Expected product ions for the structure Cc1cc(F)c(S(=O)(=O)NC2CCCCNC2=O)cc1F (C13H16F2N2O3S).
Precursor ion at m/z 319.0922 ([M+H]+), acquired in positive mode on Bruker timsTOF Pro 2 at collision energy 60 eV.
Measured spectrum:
strong (>30%): 84.082 [C5H10N+] 101.020 127.036 [C7H5F2+]
medium (5-30%): 82.066 [C5H8N+] 83.030 95.030 107.030 [C7H4F+] 114.028 [C6H4F2+] 115.036 [C6H5F2+] 127.002 143.031 147.008 175.003 [C7H5F2OS+]
weak (<5%): 77.039 103.036 158.000
CCS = 168.2
